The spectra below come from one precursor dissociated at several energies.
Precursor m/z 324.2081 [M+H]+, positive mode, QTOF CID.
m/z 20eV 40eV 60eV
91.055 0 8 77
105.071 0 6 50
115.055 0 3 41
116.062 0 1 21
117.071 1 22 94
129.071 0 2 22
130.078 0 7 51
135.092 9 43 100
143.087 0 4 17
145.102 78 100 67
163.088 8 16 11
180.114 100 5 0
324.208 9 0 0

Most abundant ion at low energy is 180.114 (C9H14N3O+); at high energy it is 135.092 (C8H11N2+).
Assigned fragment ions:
180.114 C9H14N3O+; 163.088 C9H11N2O+; 145.102 C11H13+; 143.087 C11H11+; 135.092 C8H11N2+; 130.078 C10H10+; 129.071 C10H9+; 117.071 C9H9+
From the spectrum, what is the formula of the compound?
C20H25N3O
Structure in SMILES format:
C1(NC(=O)Cc2n[nH]c3c2CCCC3)CC(C)(C)c2ccccc21
